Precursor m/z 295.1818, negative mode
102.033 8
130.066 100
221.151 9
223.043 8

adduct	[M-H-H2O]-
candidate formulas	C19H26N2O2 (+0.7 ppm), C16H30ClF3 (+2.6 ppm), C9H27FN8OS (-5.1 ppm); 18 CHNOPSFCl formulas within 10 ppm
formula	C19H26N2O2
smiles	O=C(NCCC1=CCCCCC1)NC1c2ccccc2CC1O
name	1-[2-(cyclohept-1-en-1-yl)ethyl]-3-[(1R,2S)-2-hydroxy-2,3-dihydro-1H-inden-1-yl]urea
instrument	Bruker timsTOF Pro 2
collision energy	40 eV
ccs	179.9
